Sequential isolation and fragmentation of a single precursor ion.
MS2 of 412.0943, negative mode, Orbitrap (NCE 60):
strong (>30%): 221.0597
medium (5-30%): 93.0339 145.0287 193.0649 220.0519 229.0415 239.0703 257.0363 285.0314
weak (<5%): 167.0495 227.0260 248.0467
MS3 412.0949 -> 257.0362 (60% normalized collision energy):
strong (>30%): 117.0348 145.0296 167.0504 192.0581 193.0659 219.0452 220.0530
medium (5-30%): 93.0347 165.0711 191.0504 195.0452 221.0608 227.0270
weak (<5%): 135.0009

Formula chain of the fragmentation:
C22H19ClNO5- -(C7H9NO3)-> C15H10ClO2-
Give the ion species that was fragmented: [M-H]-. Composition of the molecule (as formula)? C22H20ClNO5. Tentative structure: O=C1C(=O)N(CC2CCCO2)C(c2ccc(O)cc2)C1=C(O)c1ccc(Cl)cc1.
